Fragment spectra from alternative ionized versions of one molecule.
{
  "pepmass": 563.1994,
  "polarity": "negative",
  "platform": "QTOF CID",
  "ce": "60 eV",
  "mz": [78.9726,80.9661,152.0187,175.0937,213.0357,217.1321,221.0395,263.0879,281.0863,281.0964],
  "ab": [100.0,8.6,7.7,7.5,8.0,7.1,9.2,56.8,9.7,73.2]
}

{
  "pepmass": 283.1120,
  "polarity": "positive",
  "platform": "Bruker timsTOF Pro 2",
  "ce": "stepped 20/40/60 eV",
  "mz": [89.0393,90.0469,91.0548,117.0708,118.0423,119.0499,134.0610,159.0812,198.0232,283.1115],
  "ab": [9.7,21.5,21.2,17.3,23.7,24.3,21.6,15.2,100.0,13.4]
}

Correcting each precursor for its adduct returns 282.1033 from 563.1994 as [2M-H]-; 282.1047 from 283.1120 as [M+H]+.
FORMULA: C13H18N2O3S
FRAGMENTS: from the [M+H]+ precursor, 198.0232 C8H8NO3S+; 134.0610 C8H8NO+; 119.0499 C8H7O+; 118.0423 C8H6O+; 90.0469 C7H6+
SMILES: c1ccc(CS(N)(=O)=O)cc1C(=O)NC(C)CC=C
